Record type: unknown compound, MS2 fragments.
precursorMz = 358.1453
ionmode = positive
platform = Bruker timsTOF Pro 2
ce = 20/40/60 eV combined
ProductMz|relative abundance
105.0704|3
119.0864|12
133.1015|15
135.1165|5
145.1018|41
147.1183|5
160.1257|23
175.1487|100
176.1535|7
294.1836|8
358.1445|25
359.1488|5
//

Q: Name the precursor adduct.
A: [M+Na]+
Q: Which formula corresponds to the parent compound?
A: C18H25NO3S
Q: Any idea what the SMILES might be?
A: Cc1cc(CS(=O)(=O)Cc2c(C)cc(C(C)(C)C)cc2C)no1
Q: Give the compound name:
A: 3-{[(4-tert-butyl-2,6-dimethylphenyl)methanesulfonyl]methyl}-5-methyl-1,2-oxazole
